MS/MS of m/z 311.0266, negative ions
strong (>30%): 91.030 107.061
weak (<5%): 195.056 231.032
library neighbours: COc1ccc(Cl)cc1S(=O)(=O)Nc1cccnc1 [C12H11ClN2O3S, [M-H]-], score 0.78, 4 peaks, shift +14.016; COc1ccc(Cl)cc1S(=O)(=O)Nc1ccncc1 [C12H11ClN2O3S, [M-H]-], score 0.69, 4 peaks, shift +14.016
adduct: [M-H]-
neutral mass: 312.0335
candidate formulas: C20H9O2P (-0.4 ppm), C13H13ClN2O3S (+1.1 ppm), C12H10F2N4S2 (+7.6 ppm), C17H4F4N2 (+9.0 ppm), C10H17ClN2O3S2 (-9.7 ppm); 91 CHNOPSFCl formulas within 10 ppm
formula: C13H13ClN2O3S
fragments: 107.061 C6H7N2-; 91.030 C5H3N2-
smiles: COc1ccc(Cl)cc1S(=O)(=O)Nc1cccc(C)n1
instrument: Bruker timsTOF Pro 2
collision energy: 60 eV
ccs: 164.2
